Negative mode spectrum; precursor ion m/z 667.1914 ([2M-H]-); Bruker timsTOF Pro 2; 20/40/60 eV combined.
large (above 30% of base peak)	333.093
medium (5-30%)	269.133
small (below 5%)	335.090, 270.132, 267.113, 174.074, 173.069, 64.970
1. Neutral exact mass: 334.0987
2. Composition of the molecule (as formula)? C16H18N2O4S
3. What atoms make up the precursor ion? C32H35N4O8S2-
4. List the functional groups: amide; sulfone; benzene ring
5. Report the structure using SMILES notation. O=C(CC1CCS(=O)(=O)C1)Nc1ccc2nc(C3CC3)oc2c1
